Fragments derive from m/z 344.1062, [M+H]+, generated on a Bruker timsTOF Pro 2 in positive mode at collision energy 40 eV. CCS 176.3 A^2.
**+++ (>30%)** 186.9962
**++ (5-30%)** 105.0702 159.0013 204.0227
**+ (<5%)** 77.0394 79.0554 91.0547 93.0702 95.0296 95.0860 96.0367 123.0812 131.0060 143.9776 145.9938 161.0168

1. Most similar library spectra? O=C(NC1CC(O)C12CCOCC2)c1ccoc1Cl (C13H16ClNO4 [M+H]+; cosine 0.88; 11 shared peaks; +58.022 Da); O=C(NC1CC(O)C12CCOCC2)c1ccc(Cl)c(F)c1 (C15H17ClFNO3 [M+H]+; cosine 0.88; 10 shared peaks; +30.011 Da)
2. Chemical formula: C16H19ClFNO4
3. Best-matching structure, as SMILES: COc1cc(Cl)c(F)c(C(=O)NC2CC(O)C23CCOCC3)c1
